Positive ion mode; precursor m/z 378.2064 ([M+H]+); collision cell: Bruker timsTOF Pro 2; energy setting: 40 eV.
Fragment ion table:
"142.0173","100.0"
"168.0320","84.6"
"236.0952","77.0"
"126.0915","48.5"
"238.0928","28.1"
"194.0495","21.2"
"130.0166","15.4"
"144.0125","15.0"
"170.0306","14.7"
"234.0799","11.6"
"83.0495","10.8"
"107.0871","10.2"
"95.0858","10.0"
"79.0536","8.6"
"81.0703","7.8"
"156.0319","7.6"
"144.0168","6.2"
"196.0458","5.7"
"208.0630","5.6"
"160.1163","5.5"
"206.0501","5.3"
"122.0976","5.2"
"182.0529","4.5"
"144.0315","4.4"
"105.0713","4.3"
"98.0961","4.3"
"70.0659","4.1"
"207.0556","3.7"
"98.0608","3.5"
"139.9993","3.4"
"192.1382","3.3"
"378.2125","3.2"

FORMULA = C19H28ClN5O
SMILES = CN(C)CC1(C(=O)NC2(C3CCN(c4ncc(Cl)cn4)CC3)CC2)CC1
